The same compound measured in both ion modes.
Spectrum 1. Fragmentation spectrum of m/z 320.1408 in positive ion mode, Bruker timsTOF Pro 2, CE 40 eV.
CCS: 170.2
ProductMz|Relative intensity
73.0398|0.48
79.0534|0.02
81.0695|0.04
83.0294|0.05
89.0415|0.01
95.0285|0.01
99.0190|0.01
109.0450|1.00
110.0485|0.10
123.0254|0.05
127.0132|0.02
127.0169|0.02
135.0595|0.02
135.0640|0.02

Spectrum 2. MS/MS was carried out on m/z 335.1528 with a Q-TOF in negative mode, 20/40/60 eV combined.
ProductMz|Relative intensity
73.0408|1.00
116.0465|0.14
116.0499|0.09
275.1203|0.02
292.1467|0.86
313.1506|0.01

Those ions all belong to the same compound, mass 336.1601 from 320.1408 as [M+H-NH3]+; 336.1601 from 335.1528 as [M-H]-.
{"formula": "C16H21FN4O3", "fragments": "from the [M+H-NH3]+ precursor, 109.0450 C7H6F+; 81.0695 C6H9+; 73.0398 C2H5N2O+", "smiles": "C(=O)(NCC1(c2ccc(F)cc2)CCCC1)NC(C(N)=O)C(N)=O"}
